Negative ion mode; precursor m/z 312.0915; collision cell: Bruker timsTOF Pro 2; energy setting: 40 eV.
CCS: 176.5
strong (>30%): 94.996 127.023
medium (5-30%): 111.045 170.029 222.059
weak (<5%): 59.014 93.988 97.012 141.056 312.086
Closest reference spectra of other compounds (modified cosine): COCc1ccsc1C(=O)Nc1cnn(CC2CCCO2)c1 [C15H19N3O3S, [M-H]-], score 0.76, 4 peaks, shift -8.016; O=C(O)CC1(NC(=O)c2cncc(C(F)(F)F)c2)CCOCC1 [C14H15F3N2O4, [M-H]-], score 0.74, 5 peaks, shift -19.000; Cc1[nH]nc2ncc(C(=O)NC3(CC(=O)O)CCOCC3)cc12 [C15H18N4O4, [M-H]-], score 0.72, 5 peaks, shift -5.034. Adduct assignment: [M-H]-. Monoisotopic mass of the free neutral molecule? 313.0984. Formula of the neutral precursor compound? C14H19NO5S. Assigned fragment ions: 222.059 C11H12NO2S-; 170.029 C7H8NO2S-; 141.056 C7H9O3-; 127.023 C6H7OS-; 111.045 C6H7O2-; 94.996 C5H3S-. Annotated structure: COCc1csc(C(=O)NC2(CC(=O)O)CCOCC2)c1. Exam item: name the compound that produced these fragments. 2-{4-[4-(methoxymethyl)thiophene-2-amido]oxan-4-yl}acetic acid.
